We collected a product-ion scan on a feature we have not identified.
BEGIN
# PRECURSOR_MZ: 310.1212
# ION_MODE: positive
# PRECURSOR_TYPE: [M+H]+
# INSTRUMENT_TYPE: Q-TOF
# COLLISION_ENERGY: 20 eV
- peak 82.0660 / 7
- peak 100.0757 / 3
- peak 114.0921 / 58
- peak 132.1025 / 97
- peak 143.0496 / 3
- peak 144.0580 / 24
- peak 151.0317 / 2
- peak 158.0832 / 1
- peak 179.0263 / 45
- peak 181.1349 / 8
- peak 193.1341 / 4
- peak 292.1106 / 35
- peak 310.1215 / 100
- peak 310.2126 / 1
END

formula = C16H20ClNO3
smiles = COC1CC(CO)N(C(=O)C2CC2c2cccc(Cl)c2)C1
